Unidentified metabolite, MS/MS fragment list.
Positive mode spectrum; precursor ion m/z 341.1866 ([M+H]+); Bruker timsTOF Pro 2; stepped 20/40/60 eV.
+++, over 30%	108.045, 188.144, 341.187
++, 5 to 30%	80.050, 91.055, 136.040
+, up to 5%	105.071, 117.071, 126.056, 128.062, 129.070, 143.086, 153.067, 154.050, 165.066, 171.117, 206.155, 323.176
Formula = C20H24N2O3
Smiles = Cc1cc(O)nc(C(=O)N2CCC(CO)(Cc3ccccc3)CC2)c1
Name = 6-[4-benzyl-4-(hydroxymethyl)piperidine-1-carbonyl]-4-methylpyridin-2-ol
